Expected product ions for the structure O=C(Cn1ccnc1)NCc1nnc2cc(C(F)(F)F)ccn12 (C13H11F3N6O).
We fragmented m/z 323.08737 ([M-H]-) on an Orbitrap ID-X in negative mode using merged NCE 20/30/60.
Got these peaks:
# HIGH (30-100%)
186.02695 [C7H3F3N3-], 242.04024, 323.08513 [C13H10F3N6O-]
# MID (5-30%)
41.99793 [CNO-], 67.02943 [C3H3N2-], 134.02119, 159.01629, 240.02471, 241.03250, 303.07911 [C13H9F2N6O-]
# LOW (0-5%)
89.01367 [C5HN2-], 199.03470, 235.04193
